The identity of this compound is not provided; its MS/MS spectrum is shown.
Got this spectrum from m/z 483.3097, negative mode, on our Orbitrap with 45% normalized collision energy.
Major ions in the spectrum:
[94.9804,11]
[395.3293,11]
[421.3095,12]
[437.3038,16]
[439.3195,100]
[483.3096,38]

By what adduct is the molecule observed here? [M-H]-
Monoisotopic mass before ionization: 484.3189
Formula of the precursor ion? C30H43O5-
Interpreted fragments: 439.3195 C29H43O3-; 437.3038 C29H41O3-; 421.3095 C29H41O2-; 395.3293 C28H43O-
Which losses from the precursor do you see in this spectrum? CO2 (carbon dioxide) to 439.3195, CH2O2 (formic acid (or H2O + CO)) to 437.3038
Based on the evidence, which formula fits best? C30H44O5
Superclass/class: Triterpenoids
In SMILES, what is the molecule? C1CC(=O)C(C)(C)C2CCC3(C)C(CCC4C5C(C(=C)C)CCC5(C(=O)O)CCC43C(=O)O)C12C
What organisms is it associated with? Heteropanax fragrans, Gouania microcarpa
